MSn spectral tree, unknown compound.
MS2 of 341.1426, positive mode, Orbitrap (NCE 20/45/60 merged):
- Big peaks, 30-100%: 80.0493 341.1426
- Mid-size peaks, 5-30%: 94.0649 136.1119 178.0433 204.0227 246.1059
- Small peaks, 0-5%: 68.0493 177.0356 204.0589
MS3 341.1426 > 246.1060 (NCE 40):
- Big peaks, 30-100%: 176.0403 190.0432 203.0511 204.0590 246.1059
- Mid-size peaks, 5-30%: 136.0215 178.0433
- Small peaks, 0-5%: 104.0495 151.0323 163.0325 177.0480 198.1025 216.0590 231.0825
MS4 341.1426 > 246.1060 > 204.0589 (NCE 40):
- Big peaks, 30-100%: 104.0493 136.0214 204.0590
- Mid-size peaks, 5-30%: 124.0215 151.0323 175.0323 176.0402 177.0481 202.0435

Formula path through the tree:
C18H21N4OS+ -(C5H5NO)-> C13H16N3S+ -(C3H6)-> C10H10N3S+
Q: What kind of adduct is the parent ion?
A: [M+H]+
Q: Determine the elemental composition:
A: C18H20N4OS
Q: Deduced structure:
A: CC(C)CC(C(=O)Nc1nc(-c2cccnc2)cs1)n1cccc1
